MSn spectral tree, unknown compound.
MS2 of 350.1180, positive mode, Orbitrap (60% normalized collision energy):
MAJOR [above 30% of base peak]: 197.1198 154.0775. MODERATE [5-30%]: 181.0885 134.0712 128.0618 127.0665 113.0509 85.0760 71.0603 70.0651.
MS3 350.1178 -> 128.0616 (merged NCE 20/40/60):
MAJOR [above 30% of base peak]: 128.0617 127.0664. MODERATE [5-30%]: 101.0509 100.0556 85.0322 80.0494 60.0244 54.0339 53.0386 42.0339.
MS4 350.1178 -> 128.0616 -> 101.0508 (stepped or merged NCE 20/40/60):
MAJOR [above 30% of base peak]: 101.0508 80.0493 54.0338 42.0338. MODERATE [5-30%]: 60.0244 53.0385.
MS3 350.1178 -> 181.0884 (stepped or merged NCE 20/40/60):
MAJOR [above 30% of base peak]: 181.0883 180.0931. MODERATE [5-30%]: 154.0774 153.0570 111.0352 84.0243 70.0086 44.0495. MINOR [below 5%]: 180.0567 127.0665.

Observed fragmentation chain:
C16H18ClFN5O+ -(C11H11ClN2O)-> C5H7FN3+ -(CHN)-> C4H6FN2+
C16H18ClFN5O+ -(C8H8ClNO)-> C8H10FN4+
1. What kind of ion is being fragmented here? [M+H]+
2. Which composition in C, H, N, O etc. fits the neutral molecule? C16H17ClFN5O
3. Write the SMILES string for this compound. Cc1ncnc(N2CCN(C(=O)Nc3ccccc3Cl)CC2)c1F
